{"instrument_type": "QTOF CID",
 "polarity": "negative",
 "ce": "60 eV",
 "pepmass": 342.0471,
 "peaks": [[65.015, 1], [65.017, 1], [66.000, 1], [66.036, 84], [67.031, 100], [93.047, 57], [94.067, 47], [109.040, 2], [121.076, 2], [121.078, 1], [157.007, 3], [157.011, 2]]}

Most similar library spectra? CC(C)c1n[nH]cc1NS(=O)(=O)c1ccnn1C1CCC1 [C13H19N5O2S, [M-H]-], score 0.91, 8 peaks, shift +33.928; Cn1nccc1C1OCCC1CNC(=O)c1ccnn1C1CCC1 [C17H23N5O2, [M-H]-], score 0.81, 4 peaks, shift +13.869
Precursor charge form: [M-H]-
Which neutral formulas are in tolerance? C13H12F2N3O4P (+3.0 ppm), C14H15ClFN3O2S (-4.0 ppm), C7H14F5N5OS2 (-4.7 ppm), C6H17Cl2F2N7OS (-4.9 ppm), C9H14F5NO5S (+9.0 ppm); 103 CHNOPSFCl formulas within 10 ppm
Formula: C14H15ClFN3O2S
Precursor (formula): C14H14ClFN3O2S-
Candidate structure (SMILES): n1ccc(S(=O)(=O)Nc2c(C)cc(F)cc2Cl)n1C1CCC1
